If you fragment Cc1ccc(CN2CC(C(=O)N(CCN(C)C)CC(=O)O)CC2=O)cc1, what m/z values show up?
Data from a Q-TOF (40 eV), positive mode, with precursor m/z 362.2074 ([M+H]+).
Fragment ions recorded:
M/Z: 156.0660, 105.0706, 317.1510, 140.0712, 130.0505, 86.0612
RelativeIntensity: 100, 25, 9, 5, 5, 3
